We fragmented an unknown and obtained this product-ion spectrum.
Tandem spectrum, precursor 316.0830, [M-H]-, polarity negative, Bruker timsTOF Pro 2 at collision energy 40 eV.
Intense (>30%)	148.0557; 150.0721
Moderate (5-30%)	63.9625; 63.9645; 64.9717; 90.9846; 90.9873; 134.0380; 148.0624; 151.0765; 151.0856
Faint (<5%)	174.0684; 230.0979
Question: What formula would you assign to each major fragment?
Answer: 150.0721 C9H9FN-; 148.0557 C9H7FN-; 90.9873 C2H3O2S-; 64.9717 HO2S-; 63.9625 O2S-
Question: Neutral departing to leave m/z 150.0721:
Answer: C5H7FO3S
Question: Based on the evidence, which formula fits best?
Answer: C14H17F2NO3S
Question: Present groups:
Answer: amide, sulfone, benzene ring, aryl fluoride
Question: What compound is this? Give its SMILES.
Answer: C(C)(CNC(=O)C1CCS(=O)(=O)C1)c1ccc(F)cc1F
Question: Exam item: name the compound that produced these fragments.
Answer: N-[2-(2,4-difluorophenyl)propyl]-1,1-dioxo-1lambda6-thiolane-3-carboxamide
